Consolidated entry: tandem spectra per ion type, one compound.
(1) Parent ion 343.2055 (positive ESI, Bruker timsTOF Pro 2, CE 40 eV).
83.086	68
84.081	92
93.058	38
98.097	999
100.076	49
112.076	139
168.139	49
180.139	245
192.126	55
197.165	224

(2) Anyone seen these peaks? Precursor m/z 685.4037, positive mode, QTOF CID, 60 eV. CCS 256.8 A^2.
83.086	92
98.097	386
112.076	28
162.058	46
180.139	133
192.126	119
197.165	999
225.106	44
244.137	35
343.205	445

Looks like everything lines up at 342.1982 from 343.2055 as [M+H]+, 342.1982 from 685.4037 as [2M+H]+ neutral.
What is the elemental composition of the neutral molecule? C17H30N2O3S
Main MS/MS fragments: from the [M+H]+ precursor, 197.165 C11H21N2O+; 180.139 C11H18NO+; 112.076 C6H10NO+; 98.097 C6H12N+; 84.081 C5H10N+
Annotated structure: CC1CC(CS(=O)(=O)N2CCC(CN3CCCCC3=O)CC2)C1
